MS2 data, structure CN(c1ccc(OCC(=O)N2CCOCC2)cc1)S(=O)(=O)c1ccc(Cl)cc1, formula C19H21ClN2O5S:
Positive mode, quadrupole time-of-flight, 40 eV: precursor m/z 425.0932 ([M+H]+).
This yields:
medium: 174.9621 / 86.0601 / 110.9999 / 134.0606 / 106.0651
large: 122.0604 / 100.0758 / 128.0710
CCS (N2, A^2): 208.4
